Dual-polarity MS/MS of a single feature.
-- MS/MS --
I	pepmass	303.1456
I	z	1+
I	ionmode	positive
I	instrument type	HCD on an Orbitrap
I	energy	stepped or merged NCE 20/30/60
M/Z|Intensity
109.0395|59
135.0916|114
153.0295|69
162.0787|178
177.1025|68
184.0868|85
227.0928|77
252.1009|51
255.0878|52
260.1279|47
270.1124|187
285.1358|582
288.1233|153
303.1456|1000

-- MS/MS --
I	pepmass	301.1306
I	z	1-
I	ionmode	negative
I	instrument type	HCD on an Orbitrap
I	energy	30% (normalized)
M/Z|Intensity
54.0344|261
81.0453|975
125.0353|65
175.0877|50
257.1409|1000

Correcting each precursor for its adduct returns 302.1383 from 303.1456 as [M+H]+, 302.1379 from 301.1306 as [M-H]-.
Formula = C15H18N4O3
Fragments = from the [M+H]+ precursor, 285.1358 C15H17N4O2+; 270.1124 C14H14N4O2+; 184.0868 C11H10N3+; 162.0787 C9H10N2O+; 135.0916 C8H11N2+
Smiles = Cc1c(NC(=O)c2c(C(=O)O)cnn2C)cccc1N(C)C
